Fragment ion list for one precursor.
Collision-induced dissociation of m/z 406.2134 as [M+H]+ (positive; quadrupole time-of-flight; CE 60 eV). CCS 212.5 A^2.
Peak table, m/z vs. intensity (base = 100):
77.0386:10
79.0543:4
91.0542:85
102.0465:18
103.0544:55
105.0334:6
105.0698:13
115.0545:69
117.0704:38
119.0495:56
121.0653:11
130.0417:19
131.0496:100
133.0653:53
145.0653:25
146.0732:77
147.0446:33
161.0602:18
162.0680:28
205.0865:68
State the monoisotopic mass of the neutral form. 405.2052. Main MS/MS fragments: 205.0865 C12H13O3+; 131.0496 C9H7O+; 119.0495 C8H7O+; 115.0545 C9H7+; 91.0542 C7H7+. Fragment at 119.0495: C8H7O+. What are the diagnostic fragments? 91.0542 = benzyl/tropylium. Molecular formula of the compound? C24H27N3O3. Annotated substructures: amide, methoxy, tertiary amine, nitrile, benzene ring, piperazine. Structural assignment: C=CCc1cc(C(=O)N2CCN(Cc3ccc(C#N)cc3)CC2)cc(OC)c1OC.
